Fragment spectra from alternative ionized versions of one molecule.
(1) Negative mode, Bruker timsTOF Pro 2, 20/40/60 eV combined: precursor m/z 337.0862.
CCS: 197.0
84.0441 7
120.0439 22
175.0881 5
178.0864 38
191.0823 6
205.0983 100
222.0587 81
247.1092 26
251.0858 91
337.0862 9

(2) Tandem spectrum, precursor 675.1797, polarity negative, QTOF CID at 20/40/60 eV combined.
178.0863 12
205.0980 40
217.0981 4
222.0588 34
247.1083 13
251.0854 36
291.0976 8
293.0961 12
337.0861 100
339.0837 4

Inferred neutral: 338.0935 from 337.0862 as [M-H]-, 338.0935 from 675.1797 as [2M-H]-
Molecular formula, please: C15H18N2O5S
Give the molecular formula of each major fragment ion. from the [M-H]- precursor, 251.0858 C12H15N2O2S-, 247.1092 C13H15N2O3-, 222.0587 C11H12NO2S-, 205.0983 C11H13N2O2-, 178.0864 C10H12NO2-
Proposed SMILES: COc1ccc(CNC(=O)C2CSCN2C(C)=O)cc1C(=O)O
